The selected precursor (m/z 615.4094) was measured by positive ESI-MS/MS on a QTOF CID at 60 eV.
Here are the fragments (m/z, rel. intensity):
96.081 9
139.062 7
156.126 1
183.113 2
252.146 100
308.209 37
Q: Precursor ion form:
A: [2M+H]+
Q: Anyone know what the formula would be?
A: C15H25N5O2
Q: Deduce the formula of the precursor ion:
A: C30H51N10O4+
Q: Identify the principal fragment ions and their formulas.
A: 308.209 C15H26N5O2+; 252.146 C11H18N5O2+; 139.062 C5H7N4O+; 96.081 C6H10N+
Q: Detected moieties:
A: amide; tertiary amine; piperidine; morpholine
Q: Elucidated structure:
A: C12CN(C)CCC1OCCN2C(=O)c1ncn(C(C)(C)C)n1
